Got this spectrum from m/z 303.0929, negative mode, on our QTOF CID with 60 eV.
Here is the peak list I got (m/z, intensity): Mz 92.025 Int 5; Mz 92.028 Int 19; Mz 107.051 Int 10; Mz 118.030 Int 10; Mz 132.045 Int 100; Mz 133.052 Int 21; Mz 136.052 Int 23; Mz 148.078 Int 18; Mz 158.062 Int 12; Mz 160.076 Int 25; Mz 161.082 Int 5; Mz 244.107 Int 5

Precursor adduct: [M-H]-
PRECURSOR_FORMULA: C14H15N4O2S-
Major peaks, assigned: 160.076 C10H10NO-, 158.062 C10H8NO-, 148.078 C9H10NO-, 132.045 C8H6NO-, 107.051 C7H7O-
Write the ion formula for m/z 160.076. C10H10NO-
Composition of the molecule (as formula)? C14H16N4O2S
Sum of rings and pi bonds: 9
Which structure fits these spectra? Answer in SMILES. COc1cccc(C2CCCN2C(=O)Nc2nncs2)c1
Identity: 2-(3-methoxyphenyl)-N-(1,3,4-thiadiazol-2-yl)pyrrolidine-1-carboxamide
